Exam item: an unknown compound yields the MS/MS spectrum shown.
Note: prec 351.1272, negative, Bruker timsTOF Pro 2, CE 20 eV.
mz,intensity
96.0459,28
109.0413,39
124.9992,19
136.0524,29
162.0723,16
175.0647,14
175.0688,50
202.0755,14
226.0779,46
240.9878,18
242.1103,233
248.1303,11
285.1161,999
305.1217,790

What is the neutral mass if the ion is [M+HCOO]-? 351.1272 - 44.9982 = 306.1290 Da.
Even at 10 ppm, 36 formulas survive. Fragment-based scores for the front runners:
C15H16F2N4O -0.7 ppm, 99%
C10H22N6OS2 -2.1 ppm, 99%
C12H23ClN4OS +2.9 ppm, 99%
C11H23N4O2PS +3.5 ppm, 99%
C13H18N6OS +8.9 ppm, 99%
Peak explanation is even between C15H16F2N4O and C10H22N6OS2. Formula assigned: C15H16F2N4O (-0.7 ppm, RDBE 9).
Fragment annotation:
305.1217 C15H15F2N4O-, loss of formic acid from the adduct (CH2O2)
285.1161 C15H14FN4O-, loss of CH3FO2
242.1103 C14H13FN3-, loss of C2H4FNO3
226.0779 C13H9FN3-, loss of C3H8FNO3
109.0413 C5H5N2O-, loss of C11H12F2N2O2
Best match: (2S,4R)-4-fluoro-1-{[1-(4-fluorophenyl)-1H-pyrazol-5-yl]methyl}pyrrolidine-2-carboxamide (C15H16F2N4O), SMILES NC(=O)C1CC(F)CN1Cc1ccnn1-c1ccc(F)cc1
